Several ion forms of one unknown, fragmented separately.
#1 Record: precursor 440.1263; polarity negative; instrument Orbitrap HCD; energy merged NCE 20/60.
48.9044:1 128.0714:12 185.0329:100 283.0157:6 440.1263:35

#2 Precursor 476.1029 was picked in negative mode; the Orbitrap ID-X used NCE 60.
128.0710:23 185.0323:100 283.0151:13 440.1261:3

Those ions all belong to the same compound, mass 441.1336 from 440.1263 as [M-H]-; 441.1335 from 476.1029 as [M+Cl]-.
Formula:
C20H22F3N3O3S
Assign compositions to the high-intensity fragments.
from the [M-H]- precursor, 283.0157 C12H6F3N2OS-; 128.0714 C6H10NO2-
Report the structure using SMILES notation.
CCOC(=O)C1CCN(C(=O)Cc2csc(Nc3cccc(C(F)(F)F)c3)n2)CC1
